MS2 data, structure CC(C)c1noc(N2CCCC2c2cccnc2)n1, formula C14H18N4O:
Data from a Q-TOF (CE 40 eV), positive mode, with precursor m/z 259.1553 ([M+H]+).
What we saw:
strong (>30%): 118.065 117.058 130.065
medium (5-30%): 132.081 175.086 69.008 80.049 174.103 147.092 93.058
weak (<5%): 115.055 92.049 157.076 106.065 103.054
Collision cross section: 165.9
